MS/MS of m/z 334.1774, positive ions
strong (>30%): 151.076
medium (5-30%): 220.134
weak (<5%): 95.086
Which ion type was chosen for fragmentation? [M+H]+
Give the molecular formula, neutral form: C17H23N3O4
Assign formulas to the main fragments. 220.134 C13H18NO2+; 151.076 C9H11O2+; 95.086 C7H11+
2D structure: CCc1cc(C(=O)NC2COCC2Oc2cnn(C)c2)oc1CC
MS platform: Bruker timsTOF Pro 2
Which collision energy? 40 eV
